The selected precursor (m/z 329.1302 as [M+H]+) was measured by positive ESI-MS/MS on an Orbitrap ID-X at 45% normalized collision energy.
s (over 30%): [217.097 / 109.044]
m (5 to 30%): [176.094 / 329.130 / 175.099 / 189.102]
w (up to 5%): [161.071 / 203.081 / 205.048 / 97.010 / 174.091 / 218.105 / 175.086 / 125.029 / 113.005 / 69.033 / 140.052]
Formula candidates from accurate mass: C18H17FN2O3 (+1.8 ppm), C16H19F3N2S (+2.5 ppm), C10H24N4O4S2 (-3.0 ppm), C17H22ClFO3 (-3.7 ppm); 30 CHNOPSFCl formulas within 5 ppm. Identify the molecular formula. C18H17FN2O3. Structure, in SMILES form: CN1C(=O)CCc2cc(NC(=O)COc3ccc(F)cc3)ccc21.
